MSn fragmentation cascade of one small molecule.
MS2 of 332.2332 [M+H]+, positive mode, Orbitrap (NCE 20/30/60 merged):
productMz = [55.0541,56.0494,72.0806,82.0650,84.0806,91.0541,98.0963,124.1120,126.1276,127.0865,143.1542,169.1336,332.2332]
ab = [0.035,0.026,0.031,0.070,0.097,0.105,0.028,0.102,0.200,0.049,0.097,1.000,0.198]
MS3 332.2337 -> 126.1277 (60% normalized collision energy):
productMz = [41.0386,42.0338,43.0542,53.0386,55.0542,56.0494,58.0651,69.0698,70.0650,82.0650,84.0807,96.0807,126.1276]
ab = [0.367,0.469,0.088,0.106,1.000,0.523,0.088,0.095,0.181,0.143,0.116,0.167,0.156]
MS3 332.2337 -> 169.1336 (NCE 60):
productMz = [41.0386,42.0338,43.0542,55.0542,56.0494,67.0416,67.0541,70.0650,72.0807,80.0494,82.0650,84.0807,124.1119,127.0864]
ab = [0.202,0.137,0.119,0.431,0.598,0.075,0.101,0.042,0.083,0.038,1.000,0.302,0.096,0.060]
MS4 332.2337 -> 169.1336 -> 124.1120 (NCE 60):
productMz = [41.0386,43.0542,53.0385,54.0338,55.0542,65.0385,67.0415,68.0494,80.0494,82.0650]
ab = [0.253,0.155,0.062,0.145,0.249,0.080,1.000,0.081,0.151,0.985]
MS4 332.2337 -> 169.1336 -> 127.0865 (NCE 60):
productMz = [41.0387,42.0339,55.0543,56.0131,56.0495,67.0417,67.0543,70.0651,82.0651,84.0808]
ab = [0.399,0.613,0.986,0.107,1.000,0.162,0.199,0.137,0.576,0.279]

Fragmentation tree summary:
C19H30N3O2+ -(C11H14N2O2)-> C8H16N+
C19H30N3O2+ -(C10H13NO)-> C9H17N2O+ -(CH3NO)-> C8H14N+
C19H30N3O2+ -(C10H13NO)-> C9H17N2O+ -(C3H6)-> C6H11N2O+
Which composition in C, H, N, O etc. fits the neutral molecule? C19H29N3O2
Canonical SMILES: CCCN1CCC(CNC(=O)NC(C)C2COc3ccccc32)C1
